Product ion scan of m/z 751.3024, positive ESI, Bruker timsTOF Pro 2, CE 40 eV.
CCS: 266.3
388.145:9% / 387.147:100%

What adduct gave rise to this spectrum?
[2M+Na]+
Formula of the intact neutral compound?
C17H24N4O3S
